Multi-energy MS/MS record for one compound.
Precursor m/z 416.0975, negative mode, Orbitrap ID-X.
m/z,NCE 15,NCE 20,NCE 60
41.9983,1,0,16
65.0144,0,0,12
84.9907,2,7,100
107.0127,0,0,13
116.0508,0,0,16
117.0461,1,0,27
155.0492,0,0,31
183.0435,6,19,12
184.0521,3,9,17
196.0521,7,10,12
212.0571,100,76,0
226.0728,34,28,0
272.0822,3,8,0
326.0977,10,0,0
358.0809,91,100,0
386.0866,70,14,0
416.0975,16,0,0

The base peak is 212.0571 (C10H6N5O-) when the collision energy is low and 84.9907 (CF3O-) when it is high.
Adduct: [M-H]-
Fragments: 226.0728 C11H8N5O-, 212.0571 C10H6N5O-, 84.9907 CF3O-, 41.9983 CNO-
Formula: C19H14F3N5O3
Smiles: O=c1c2nnn(-c3ccccc3)c2ncn1CC(O)c1ccc(OC(F)(F)F)cc1
